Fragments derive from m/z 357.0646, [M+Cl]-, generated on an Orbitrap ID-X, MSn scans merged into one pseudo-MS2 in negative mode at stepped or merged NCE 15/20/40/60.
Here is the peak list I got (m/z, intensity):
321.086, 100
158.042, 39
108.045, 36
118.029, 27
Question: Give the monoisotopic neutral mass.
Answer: 322.0951
Question: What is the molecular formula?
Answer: C16H16F2N2OS
Question: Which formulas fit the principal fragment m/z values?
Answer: 118.029 C7H4NO-, 108.045 C6H6NO-
Question: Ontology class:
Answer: N-phenylthioureas
Question: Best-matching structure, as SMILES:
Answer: S=C(NCCc1ccccc1)Nc1ccccc1OC(F)F
